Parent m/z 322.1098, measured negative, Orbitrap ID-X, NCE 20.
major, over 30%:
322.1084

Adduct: [M-H]-
Candidate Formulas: C20H13N5 (-0.1 ppm), C12H14F5N5 (+0.4 ppm), C12H23ClN3O3P (+1.6 ppm); 24 CHNOPSFCl formulas within 5 ppm
Formula: C20H13N5
